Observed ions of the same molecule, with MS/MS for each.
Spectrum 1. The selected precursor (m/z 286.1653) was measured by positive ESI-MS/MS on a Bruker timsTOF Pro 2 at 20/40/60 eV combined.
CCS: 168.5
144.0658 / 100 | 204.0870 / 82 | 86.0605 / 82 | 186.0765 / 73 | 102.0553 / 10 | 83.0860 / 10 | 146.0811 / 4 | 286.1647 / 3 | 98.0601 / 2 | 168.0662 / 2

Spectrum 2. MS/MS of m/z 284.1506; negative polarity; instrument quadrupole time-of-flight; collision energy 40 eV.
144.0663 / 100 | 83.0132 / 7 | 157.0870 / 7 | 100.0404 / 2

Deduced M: 285.1580 from 286.1653 as [M+H]+, 285.1579 from 284.1506 as [M-H]-.
Molecular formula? C14H23NO5
Label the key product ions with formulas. from the [M+H]+ precursor, 204.0870 C8H14NO5+, 186.0765 C8H12NO4+, 144.0658 C6H10NO3+, 102.0553 C4H8NO2+, 86.0605 C4H8NO+
Assigned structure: O=C(O)CC1COCCN1C(=O)COC1CCCCC1
